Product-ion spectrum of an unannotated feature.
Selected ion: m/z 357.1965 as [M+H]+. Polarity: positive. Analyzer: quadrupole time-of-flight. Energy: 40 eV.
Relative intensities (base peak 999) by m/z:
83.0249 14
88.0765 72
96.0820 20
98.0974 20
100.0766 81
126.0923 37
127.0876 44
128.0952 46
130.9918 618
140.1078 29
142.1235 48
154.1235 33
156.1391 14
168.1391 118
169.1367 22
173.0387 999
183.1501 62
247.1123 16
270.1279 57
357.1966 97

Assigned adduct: [M+H]+. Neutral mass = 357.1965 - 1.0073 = 356.1892 Da.
Candidate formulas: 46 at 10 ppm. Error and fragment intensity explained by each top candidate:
C16H25F5N2O +1.5 ppm, 98%
C16H28N4O3S +2.8 ppm, 99%
C10H29N8O2PS +5.7 ppm, 99%
Candidate C16H28N4O3S preferred (+2.8 ppm, RDBE 5); candidates such as C10H29N8O2PS achieve the same coverage only with more heteroatom kinds.
With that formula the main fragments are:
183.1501 C10H19N2O+, loss of C6H10N2O2S
168.1391 C10H18NO+, loss of C6H11N3O2S
130.9918 C3H3N2O2S+, loss of C13H26N2O
100.0766 C5H10NO+, loss of C11H19N3O2S; methylene-morpholinium
88.0765 C4H10NO+, loss of C12H19N3O2S
The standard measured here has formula C16H28N4O3S and structure CCC1CN(S(=O)(=O)c2cnn(C(C)C)c2)CC1N1CCOCC1.
